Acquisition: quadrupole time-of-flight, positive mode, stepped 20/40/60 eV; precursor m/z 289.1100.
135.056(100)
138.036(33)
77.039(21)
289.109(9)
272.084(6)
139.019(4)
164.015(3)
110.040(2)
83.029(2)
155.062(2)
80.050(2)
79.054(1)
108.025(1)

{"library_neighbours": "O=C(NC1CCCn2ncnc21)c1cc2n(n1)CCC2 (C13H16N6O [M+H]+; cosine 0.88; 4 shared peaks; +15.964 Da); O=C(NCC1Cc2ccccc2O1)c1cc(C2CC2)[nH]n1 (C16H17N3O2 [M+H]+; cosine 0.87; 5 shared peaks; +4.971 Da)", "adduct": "[M+H]+", "formula": "C14H13FN4O2", "precursor_ion": "C14H14FN4O2+", "fragments": "272.084 C14H11FN3O2+; 164.015 C8H3FNO2+; 138.036 C7H5FNO+; 135.056 C7H7N2O+; 77.039 C6H5+", "smiles": "O=C(Nc1ccc(C(N)=O)c(F)c1)c1cc(C2CC2)[nH]n1"}
